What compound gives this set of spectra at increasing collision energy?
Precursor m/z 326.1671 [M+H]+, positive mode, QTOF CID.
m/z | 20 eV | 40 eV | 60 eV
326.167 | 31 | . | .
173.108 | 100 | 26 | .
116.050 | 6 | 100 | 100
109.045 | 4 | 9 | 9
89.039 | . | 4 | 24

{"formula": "C19H20FN3O", "smiles": "CCN(CC(=O)NCc1ccc(F)cc1)Cc1cccc(C#N)c1"}
